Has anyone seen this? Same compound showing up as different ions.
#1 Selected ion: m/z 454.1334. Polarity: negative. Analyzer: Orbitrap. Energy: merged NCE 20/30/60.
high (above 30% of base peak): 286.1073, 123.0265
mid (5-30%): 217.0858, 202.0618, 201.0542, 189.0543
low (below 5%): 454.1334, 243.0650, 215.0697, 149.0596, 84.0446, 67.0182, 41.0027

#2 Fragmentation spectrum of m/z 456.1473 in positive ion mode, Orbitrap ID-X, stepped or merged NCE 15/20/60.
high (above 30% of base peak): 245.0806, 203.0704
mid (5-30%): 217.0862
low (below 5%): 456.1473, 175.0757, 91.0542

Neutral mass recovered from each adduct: 455.1407 from 454.1334 as [M-H]-, 455.1400 from 456.1473 as [M+H]+.
Question: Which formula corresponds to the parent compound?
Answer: C24H25NO6S
Question: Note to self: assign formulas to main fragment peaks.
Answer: from the [M-H]- precursor, 286.1073 C16H16NO4-, 202.0618 C12H10O3-, 201.0542 C12H9O3-, 189.0543 C11H9O3-, 123.0265 C7H7S-
Question: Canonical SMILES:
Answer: Cc1c(CCC(=O)NC(CSCc2ccccc2)C(=O)O)c(=O)oc2c(C)c(O)ccc12
Question: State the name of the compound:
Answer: EiM07-29140
